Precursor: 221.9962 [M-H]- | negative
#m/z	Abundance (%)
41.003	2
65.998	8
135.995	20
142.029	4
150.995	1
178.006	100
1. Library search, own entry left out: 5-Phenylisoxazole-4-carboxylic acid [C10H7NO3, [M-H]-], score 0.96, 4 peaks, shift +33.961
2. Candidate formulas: C10H6ClNO3 (-0.6 ppm), C5H3F2N3O5 (-2.7 ppm), C5H7Cl2N5O (+3.2 ppm), C4H9F3NO2PS (-4.0 ppm); 11 CHNOPSFCl formulas within 5 ppm
3. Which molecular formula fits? C10H6ClNO3
4. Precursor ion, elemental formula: C10H5ClNO3-
5. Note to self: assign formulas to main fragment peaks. 178.006 C9H5ClNO-, 142.029 C9H4NO-, 65.998 C3NO-
6. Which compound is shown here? 5-(4-chlorophenyl)-1,2-oxazole-4-carboxylic acid
7. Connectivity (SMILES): o1ncc(C(=O)O)c1-c1ccc(Cl)cc1
8. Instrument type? Orbitrap ID-X
9. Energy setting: NCE 20%
